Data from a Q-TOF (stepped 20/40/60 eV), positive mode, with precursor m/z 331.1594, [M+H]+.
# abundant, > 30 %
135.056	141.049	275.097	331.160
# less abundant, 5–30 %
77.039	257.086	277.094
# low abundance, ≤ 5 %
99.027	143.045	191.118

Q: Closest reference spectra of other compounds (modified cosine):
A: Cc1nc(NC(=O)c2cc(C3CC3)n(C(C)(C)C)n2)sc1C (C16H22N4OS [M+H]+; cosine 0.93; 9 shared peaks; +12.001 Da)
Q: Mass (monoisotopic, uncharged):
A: 330.1514
Q: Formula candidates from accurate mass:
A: C18H28Cl2O (+1.2 ppm), C17H22N4OS (+2.1 ppm), C14H20F6N2 (-2.9 ppm), C16H27ClN2OS (-3.4 ppm), C10H27N4O4PS (+9.3 ppm); 45 CHNOPSFCl formulas within 10 ppm
Q: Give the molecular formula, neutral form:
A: C17H22N4OS
Q: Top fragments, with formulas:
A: 275.097 C13H15N4OS+, 141.049 C6H9N2S+, 135.056 C7H7N2O+
Q: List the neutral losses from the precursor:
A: C4H8 (butene) to 275.097
Q: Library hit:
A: 1-tert-butyl-N-{4H,5H,6H-cyclopenta[d][1,3]thiazol-2-yl}-5-cyclopropyl-1H-pyrazole-3-carboxamide
Q: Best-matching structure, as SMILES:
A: C(C)(C)(C)n1nc(C(=O)Nc2nc3c(s2)CCC3)cc1C1CC1
